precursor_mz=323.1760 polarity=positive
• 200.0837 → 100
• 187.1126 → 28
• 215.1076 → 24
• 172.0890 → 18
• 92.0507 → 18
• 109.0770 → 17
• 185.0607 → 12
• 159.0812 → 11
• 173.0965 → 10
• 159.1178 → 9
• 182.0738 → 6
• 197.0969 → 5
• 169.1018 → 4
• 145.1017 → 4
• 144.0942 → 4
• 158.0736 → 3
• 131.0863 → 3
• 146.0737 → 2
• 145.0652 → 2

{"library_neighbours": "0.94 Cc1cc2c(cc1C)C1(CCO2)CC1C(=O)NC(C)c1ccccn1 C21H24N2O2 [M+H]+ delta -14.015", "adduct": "[M+H]+", "formula": "C20H22N2O2", "smiles": "O1CCC2(CC2C(=O)NCc2ccccn2)c2cc(C)c(C)cc21", "instrument": "Bruker timsTOF Pro 2", "collision_energy": "40 eV", "ccs": "170.3"}
